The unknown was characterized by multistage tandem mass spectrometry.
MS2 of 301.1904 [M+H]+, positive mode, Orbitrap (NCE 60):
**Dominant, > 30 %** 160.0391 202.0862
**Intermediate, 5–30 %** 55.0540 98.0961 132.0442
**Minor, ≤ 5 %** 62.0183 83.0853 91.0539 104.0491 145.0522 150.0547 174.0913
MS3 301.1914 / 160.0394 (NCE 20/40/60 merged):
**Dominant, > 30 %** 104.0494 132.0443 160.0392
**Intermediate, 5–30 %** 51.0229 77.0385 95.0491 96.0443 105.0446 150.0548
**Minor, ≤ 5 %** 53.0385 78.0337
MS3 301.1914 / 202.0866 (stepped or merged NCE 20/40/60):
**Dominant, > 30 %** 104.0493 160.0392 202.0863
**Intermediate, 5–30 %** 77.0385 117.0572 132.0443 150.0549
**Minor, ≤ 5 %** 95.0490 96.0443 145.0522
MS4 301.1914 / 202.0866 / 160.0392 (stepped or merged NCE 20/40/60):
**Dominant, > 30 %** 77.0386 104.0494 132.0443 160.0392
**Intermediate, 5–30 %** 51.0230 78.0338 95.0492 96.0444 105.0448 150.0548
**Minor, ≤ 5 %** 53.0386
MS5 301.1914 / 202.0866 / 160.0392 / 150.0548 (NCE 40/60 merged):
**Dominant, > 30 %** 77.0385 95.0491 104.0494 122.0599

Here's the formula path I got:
C18H25N2O2+, minus C9H19N gives C9H6NO2+
C18H25N2O2+, minus C6H13N gives C12H12NO2+, minus C3H6 gives C9H6NO2+
What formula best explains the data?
C18H24N2O2
Structure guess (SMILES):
CCCN1C(=O)Cc2cc(C(=O)N3CCCCCC3)ccc21
Common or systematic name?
5-(AZEPANE-1-CARBONYL)-1-PROPYL-2,3-DIHYDRO-1H-INDOL-2-ONE
